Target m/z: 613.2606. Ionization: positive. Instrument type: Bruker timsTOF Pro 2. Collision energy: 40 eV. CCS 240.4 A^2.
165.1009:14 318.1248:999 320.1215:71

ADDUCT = [2M+Na]+
FORMULA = C14H21N3O2S
SMILES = C(Cc1ccsc1)NC(=O)N1CCCC(NC(C)=O)C1
